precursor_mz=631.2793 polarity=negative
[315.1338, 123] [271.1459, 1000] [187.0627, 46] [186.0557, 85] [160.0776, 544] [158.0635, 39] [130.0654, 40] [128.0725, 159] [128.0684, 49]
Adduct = [2M-H]-
Formula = C17H20N2O4
Fragments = 315.1338 C17H19N2O4-; 271.1459 C16H19N2O2-; 186.0557 C11H8NO2-; 160.0776 C10H10NO-; 130.0654 C9H8N-; 128.0725 C6H10NO2-
Smiles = c12ccccc1N(CC(=O)N1CCCC1CC(=O)O)C(=O)CC2
Instrument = Bruker timsTOF Pro 2
Collision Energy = 60 eV
Ccs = 241.7
